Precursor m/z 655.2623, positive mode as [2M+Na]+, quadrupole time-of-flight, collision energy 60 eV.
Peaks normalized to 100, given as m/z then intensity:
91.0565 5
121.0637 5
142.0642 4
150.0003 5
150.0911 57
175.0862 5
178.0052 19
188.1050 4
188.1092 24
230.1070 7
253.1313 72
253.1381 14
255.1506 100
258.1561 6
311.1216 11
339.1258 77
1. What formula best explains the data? C16H20N4OS
2. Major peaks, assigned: 339.1258 C16H20N4NaOS+, 253.1313 C14H18N2NaO+, 178.0052 C5H5N3NaOS+, 175.0862 C10H11N2O+
3. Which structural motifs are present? urea, benzene ring
4. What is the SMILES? CCc1ccc2c(c1)CCN(C(=O)NC(C)c1csnn1)C2
